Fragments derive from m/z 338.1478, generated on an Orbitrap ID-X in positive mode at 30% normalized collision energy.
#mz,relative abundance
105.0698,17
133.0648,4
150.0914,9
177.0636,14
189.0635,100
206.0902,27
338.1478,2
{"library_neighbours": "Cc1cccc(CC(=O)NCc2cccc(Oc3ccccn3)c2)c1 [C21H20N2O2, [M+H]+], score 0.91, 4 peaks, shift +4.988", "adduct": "[M+H]+", "neutral_mass": "337.1402", "formula": "C17H18F3N3O", "fragments": "206.0902 C8H11F3N3+; 189.0635 C8H8F3N2+; 177.0636 C7H8F3N2+; 150.0914 C9H12NO+; 105.0698 C8H9+", "rdbe": "9", "smiles": "Cc1cc(C(F)(F)F)nc(CCNC(=O)CCc2ccccc2)n1"}
